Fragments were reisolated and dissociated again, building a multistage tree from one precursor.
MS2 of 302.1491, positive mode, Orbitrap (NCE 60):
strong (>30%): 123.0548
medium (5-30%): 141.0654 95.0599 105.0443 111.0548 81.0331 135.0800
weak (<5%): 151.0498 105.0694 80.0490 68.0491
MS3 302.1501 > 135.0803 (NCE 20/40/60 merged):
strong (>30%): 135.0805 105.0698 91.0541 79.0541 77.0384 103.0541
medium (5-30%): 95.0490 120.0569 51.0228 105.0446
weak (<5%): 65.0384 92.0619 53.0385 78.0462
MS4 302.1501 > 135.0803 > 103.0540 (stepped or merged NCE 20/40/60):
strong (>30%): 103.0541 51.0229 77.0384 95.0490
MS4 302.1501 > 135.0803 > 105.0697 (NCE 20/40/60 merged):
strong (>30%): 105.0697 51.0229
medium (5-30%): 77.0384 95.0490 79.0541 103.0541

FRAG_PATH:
C16H20N3O3+ -(C7H9N3O2)-> C9H11O+ -(CH4O)-> C8H7+
C16H20N3O3+ -(C7H9N3O2)-> C9H11O+ -(CH2O)-> C8H9+
Adduct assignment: [M+H]+. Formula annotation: C16H19N3O3. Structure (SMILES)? COc1ccc(CCNC(=O)Cn2nc(C)ccc2=O)cc1.
